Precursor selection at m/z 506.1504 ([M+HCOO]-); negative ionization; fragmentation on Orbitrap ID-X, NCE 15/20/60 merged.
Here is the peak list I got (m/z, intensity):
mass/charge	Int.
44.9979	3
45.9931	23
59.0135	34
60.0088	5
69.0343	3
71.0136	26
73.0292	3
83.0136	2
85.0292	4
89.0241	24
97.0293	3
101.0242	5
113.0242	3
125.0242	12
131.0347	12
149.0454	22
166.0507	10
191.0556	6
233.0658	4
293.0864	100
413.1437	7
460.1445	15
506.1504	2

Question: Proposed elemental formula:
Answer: C19H27NO12
Question: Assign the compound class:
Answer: Organic oxygen compounds > Organooxygen compounds > Carbohydrates and carbohydrate conjugates
Question: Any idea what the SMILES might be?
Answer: C(Cc1ccc(OC2OC(COC3OCC(O)C(O)C3O)C(O)C(O)C2O)cc1)[N+](=O)[O-]
Question: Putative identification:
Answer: Thalictricoside
